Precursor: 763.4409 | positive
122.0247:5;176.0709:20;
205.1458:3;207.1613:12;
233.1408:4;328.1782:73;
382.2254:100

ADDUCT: [2M+H]+
FORMULA: C21H27N5O2
NAME: 2-(cyclopropylmethoxy)-5-(4-{5H,6H,7H,8H-[1,2,4]triazolo[4,3-a]pyridin-3-yl}piperidine-1-carbonyl)pyridine
SMILES: O=C(c1ccc(OCC2CC2)nc1)N1CCC(c2nnc3n2CCCC3)CC1
INSTRUMENT: Bruker timsTOF Pro 2
COLLISION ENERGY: 60 eV
CCS: 276.6
